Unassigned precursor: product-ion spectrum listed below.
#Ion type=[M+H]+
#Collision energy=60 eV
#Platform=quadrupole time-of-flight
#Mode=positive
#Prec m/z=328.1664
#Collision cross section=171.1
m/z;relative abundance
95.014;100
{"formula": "C18H21N3O3", "smiles": "O=C(NCCc1cccnc1)C1CCCCN1C(=O)c1ccco1", "name": "1-(furan-2-carbonyl)-N-[2-(pyridin-3-yl)ethyl]piperidine-2-carboxamide"}
